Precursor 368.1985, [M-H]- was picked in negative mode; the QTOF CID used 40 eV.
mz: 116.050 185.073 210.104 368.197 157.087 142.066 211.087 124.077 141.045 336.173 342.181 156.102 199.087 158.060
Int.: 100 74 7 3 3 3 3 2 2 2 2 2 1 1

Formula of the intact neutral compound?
C21H27N3O3
Identified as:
2-{4-[1-(2-methoxyethyl)cyclobutanecarbonyl]piperazine-1-carbonyl}-1H-indole
What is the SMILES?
c1(C(=O)N2CCN(C(=O)C3(CCOC)CCC3)CC2)cc2ccccc2[nH]1
